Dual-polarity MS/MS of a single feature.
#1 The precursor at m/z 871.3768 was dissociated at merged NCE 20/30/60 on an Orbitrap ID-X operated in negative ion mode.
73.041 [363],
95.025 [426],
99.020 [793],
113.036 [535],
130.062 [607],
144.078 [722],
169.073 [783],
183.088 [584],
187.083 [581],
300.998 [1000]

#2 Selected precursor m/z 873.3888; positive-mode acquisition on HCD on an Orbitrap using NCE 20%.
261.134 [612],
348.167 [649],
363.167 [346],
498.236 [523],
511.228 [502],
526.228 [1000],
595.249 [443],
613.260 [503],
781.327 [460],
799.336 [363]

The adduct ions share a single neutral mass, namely 872.3841 from 871.3768 as [M-H]-; 872.3815 from 873.3888 as [M+H]+.
{"formula": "C42H52N10O11", "fragments": "from the [M-H]- precursor, 99.020 C3H3N2O2-, 73.041 C2H5N2O-", "smiles": "CC(NC(=O)CN)C(=O)NC(CO)C(=O)NC(Cc1ccccc1)C(=O)NC(Cc1ccc(O)cc1)C(=O)NC(CO)C(=O)NC(Cc1c[nH]c2ccccc12)C(=O)NCC(N)=O", "name": "Leucokinin VIII"}
